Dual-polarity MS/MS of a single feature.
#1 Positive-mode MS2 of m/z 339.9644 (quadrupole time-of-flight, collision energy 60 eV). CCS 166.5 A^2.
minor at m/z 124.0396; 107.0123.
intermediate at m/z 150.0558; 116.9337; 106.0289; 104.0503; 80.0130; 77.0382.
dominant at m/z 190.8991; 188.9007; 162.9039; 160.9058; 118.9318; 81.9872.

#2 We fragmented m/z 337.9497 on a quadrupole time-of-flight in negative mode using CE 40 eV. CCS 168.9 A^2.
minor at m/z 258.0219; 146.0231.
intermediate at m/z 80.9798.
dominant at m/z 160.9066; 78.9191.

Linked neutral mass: 338.9571 from 339.9644 as [M+H]+, 338.9570 from 337.9497 as [M-H]-
{"formula": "C13H10BrNO3S", "fragments": "from the [M+H]+ precursor, 188.9007 C5H2BrOS+; 160.9058 C4H2BrS+; 150.0558 C8H8NO2+; 106.0289 C6H4NO+; 81.9872 C4H2S+", "smiles": "O=C(Nc1ccc2c(c1)OCCO2)c1ccc(Br)s1"}
